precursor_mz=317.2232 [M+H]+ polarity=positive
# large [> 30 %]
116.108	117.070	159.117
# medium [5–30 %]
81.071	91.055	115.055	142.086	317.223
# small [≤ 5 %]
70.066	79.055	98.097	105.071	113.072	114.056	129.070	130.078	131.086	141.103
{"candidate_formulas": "C16H29FN2O3 (-0.9 ppm), C19H28N2O2 (+2.7 ppm), C18H33ClO2 (-3.1 ppm), C16H32N2O2S (-8.0 ppm), C16H29F5 (-9.5 ppm); 12 CHNOPSFCl formulas within 10 ppm", "formula": "C19H28N2O2", "precursor_ion": "C19H29N2O2+", "fragments": "159.117 C12H15+, 142.086 C7H12NO2+, 117.070 C9H9+, 116.108 C6H14NO+, 115.055 C9H7+, 98.097 C6H12N+, 91.055 C7H7+, 81.071 C6H9+", "diagnostic_ions": "91.055 = benzyl/tropylium, 70.066 = pyrrolinium (proline/pyrrolidine immonium)", "groups": "alcohol; urea; benzene ring; pyrrolidine", "smiles": "CC1(C)CCC(NC(=O)N2CCCC2CCO)c2ccccc21", "instrument": "Bruker timsTOF Pro 2", "collision_energy": "stepped 20/40/60 eV", "ccs": "183.2"}
